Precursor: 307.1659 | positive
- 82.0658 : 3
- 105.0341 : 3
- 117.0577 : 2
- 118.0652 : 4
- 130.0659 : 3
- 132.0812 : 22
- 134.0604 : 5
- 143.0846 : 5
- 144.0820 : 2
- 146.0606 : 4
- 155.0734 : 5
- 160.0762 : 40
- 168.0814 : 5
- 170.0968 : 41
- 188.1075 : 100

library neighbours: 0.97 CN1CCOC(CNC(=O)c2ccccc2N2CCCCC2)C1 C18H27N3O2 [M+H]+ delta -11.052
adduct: [M+H]+
neutral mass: 306.1580
candidate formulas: C16H28ClFS (+0.6 ppm), C16H22N2O4 (+2.2 ppm), C14H27FN2S2 (-4.4 ppm), C10H23N6O3P (+5.5 ppm); 24 CHNOPSFCl formulas within 10 ppm
formula: C16H22N2O4
rdbe: 7
smiles: C(NC(=O)c1ccccc1N1CCCCC1)C(C)(O)C(=O)O
instrument: Bruker timsTOF Pro 2
collision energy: 40 eV
ccs: 172.0
